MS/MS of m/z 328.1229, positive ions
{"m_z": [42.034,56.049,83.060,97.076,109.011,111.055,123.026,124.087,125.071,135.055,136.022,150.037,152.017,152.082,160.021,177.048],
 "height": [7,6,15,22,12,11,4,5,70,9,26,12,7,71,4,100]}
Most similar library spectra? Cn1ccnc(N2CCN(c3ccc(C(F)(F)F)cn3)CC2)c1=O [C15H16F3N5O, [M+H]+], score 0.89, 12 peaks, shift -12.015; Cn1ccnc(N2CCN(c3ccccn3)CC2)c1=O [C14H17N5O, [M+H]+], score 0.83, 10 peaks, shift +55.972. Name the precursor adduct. [M+H]+. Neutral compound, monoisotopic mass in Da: 327.1154. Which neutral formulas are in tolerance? C10H16F3N5O4 (+0.6 ppm), C16H17N5OS (+0.7 ppm), C7H17F4N5O5 (-2.9 ppm), C11H12F3N9 (-3.5 ppm), C14H22N3O2PS (-4.3 ppm); 25 CHNOPSFCl formulas within 5 ppm. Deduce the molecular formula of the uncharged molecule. C16H17N5OS. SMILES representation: COc1nccnc1N1CCN(c2nsc3ccccc23)CC1. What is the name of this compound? 3-[4-(3-methoxypyrazin-2-yl)piperazin-1-yl]-1,2-benzothiazole. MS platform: Orbitrap ID-X. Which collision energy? NCE 60%.
